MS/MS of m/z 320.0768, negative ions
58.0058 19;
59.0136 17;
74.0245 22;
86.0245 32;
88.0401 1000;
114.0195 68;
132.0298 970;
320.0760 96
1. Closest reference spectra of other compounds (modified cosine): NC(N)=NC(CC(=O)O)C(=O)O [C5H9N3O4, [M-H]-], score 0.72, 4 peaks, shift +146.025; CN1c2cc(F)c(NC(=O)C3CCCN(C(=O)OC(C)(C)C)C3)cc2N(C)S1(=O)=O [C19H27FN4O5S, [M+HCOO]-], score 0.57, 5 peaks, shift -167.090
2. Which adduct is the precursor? [M-H]-
3. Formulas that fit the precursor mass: C10H16ClN5O5 (+0.2 ppm), C9H16FN7OS2 (-0.3 ppm), C15H15NO7 (-2.4 ppm), C12H15N7S2 (+3.2 ppm); 29 CHNOPSFCl formulas within 5 ppm
4. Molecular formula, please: C15H15NO7
5. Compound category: Hydroxycoumarins
6. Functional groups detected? carboxylic acid, phenol, tertiary amine, benzene ring
7. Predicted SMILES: Cc1cc(=O)oc2c(CN(CC(=O)O)CC(=O)O)c(O)ccc12
8. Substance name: Calcein Blue
9. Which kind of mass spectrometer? Orbitrap ID-X, MSn scans merged into one pseudo-MS2
10. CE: NCE 15/20/40/60 merged
